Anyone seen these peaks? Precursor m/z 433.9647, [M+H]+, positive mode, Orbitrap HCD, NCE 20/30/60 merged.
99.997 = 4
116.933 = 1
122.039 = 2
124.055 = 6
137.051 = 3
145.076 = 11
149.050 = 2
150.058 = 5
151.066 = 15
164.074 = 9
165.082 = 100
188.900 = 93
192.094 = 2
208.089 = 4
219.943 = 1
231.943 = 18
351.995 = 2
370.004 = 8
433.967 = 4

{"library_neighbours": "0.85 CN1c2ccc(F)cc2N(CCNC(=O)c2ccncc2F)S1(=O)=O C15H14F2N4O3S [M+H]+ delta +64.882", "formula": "C14H13BrFN3O3S2", "smiles": "CN1c2ccc(F)cc2N(CCNC(=O)c2cc(Br)cs2)S1(=O)=O"}
